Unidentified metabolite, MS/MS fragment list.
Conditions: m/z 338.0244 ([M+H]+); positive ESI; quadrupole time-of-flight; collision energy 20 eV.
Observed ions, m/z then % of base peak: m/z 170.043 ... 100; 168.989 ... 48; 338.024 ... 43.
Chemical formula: C11H10F3N3O2S2
In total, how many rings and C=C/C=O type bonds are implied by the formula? 7
Substructures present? carbamate, thioether, thiophene, pyrimidine, trifluoromethyl
Report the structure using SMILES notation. O=C(NCCSc1ncnc2ccsc12)OCC(F)(F)F
